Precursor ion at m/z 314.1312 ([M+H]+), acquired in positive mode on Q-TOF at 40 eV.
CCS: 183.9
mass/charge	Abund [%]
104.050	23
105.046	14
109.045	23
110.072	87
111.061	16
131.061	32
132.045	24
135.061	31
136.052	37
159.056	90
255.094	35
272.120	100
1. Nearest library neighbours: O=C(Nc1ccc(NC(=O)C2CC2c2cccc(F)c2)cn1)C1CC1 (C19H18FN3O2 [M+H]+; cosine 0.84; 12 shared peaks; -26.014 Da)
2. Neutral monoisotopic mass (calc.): 313.1227
3. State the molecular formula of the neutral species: C17H16FN3O2
4. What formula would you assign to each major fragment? 272.120 C15H15FN3O+, 255.094 C15H12FN2O+, 135.061 C9H8F+, 132.045 C8H6NO+, 131.061 C8H7N2+, 111.061 C7H8F+, 110.072 C5H8N3+, 109.045 C7H6F+
5. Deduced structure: CC(=O)Nc1ccc(NC(=O)C2CC2c2ccc(F)cc2)nc1
6. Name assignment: (1R,2R)-N-(5-acetamidopyridin-2-yl)-2-(4-fluorophenyl)cyclopropane-1-carboxamide
